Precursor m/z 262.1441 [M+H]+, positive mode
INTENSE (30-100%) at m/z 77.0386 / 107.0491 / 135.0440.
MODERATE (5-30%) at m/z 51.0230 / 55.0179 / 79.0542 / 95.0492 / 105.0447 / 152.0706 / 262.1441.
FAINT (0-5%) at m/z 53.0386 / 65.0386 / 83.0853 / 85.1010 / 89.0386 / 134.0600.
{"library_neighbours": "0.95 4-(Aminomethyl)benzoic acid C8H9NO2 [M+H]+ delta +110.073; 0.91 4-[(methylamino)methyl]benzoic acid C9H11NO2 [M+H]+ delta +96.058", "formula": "C15H19NO3", "precursor_ion": "C15H20NO3+", "smiles": "O=C(CCC1CCC1)NCc1ccc(C(=O)O)cc1", "instrument": "Orbitrap ID-X, MSn scans merged into one pseudo-MS2", "collision_energy": "stepped or merged NCE 20/30/40/60"}
